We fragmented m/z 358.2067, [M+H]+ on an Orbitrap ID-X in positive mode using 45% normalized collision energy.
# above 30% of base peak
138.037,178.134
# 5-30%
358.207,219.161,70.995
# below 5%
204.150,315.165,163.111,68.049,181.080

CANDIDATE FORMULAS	C20H33Cl2N (+1.2 ppm), C19H27N5S (+2.0 ppm), C18H32ClN3S (-3.1 ppm); 16 CHNOPSFCl formulas within 5 ppm
FORMULA	C19H27N5S
FRAGMENTS	219.161 C12H19N4+; 178.134 C10H16N3+; 138.037 C7H8NS+
RDBE	9
SMILES	CC(C)(C)c1cc(N2CCN(Cc3csc(C4CC4)n3)CC2)ncn1
